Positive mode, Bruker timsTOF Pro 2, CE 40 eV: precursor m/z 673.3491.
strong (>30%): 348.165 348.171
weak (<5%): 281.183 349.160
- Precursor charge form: [2M+Na]+
- Give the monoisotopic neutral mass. 325.1790
- Which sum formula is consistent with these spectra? C19H23N3O2
